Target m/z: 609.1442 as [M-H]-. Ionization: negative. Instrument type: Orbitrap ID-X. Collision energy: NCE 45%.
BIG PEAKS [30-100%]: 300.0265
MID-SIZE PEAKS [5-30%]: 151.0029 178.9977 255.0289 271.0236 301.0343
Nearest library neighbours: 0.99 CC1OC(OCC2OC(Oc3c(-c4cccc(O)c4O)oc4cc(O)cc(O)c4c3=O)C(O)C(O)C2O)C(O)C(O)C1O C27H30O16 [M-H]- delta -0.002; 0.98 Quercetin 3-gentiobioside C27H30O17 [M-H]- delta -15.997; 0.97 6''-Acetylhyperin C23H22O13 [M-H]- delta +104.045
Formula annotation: C27H30O16
Proposed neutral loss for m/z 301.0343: C12H20O9
Can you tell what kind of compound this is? Flavonoid glycosides
NP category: Shikimates and Phenylpropanoids; Flavonoids; Flavonols
Which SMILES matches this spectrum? CC1OC(OCC2OC(Oc3c(-c4ccc(O)c(O)c4)oc4cc(O)cc(O)c4c3=O)C(O)C(O)C2O)C(O)C(O)C1O
Proposed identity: RUTIN
Reported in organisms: Hypericum perforatum, Styphnolobium japonicum, Vitis vinifera and others
